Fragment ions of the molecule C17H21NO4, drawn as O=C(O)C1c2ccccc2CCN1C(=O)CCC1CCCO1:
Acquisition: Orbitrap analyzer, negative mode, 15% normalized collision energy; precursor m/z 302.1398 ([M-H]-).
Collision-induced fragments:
| m/z | rel. int. | ion |
|---|---|---|
| 83.050 | 7 | C5H7O- |
| 85.065 | 2 | C5H9O- |
| 95.050 | 9 | C6H7O- |
| 113.060 | 12 | C6H9O2- |
| 141.055 | 11 | C7H9O3- |
| 228.139 | 3 | C15H18NO- |
| 258.150 | 100 | C16H20NO2- |
